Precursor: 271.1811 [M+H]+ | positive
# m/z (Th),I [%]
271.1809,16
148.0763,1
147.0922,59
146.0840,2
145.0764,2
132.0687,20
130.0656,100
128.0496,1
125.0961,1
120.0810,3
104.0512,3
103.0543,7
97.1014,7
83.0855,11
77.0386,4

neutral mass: 270.1732
candidate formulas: C17H22N2O (+2.3 ppm), C7H20F2N8O (+3.7 ppm), C11H24F2N2O3 (-6.2 ppm); 10 CHNOPSFCl formulas within 10 ppm
formula: C17H22N2O
fragments: 147.0922 C9H11N2+, 132.0687 C8H8N2+, 130.0656 C9H8N+
smiles: c1ccc2c(NC(=O)CC3(C)CCCC3)c(C)[nH]c2c1
name: N-(2-methyl-1H-indol-3-yl)-2-(1-methylcyclopentyl)acetamide
instrument: Bruker timsTOF Pro 2
collision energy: stepped 20/40/60 eV
ccs: 167.3
